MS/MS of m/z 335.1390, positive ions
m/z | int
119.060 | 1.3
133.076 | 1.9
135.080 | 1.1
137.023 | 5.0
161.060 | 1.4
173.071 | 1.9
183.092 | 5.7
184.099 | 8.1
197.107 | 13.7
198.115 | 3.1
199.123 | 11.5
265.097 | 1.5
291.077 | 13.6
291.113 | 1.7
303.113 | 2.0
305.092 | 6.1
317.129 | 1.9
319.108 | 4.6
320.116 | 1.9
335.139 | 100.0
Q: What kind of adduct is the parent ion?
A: [M+H]+
Q: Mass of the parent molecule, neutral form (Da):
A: 334.1317
Q: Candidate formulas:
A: C20H18N2O3 (-0.1 ppm), C12H20ClFN6O2 (-0.9 ppm), C14H24Cl2N4O (-3.0 ppm), C15H18F4N2O2 (+3.8 ppm); 30 CHNOPSFCl formulas within 5 ppm
Q: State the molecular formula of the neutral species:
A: C20H18N2O3
Q: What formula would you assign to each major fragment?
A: 319.108 C19H15N2O3+, 305.092 C18H13N2O3+, 291.077 C17H11N2O3+
Q: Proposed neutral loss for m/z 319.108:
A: CH4
Q: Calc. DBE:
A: 13
Q: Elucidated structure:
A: CC(C)c1oc2cc(O)ccc2c(=O)c1-c1nc2ccccc2n1C
Q: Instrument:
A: Orbitrap ID-X
Q: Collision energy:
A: merged NCE 20/60
